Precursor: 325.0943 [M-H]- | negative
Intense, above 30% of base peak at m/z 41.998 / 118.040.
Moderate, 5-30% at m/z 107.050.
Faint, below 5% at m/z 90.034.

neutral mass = 326.1015
formula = C16H14N4O4
smiles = C(=O)(O)C(NC(=O)OCc1ccccc1)n1nnc2ccccc21
instrument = Orbitrap ID-X
collision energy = NCE 60
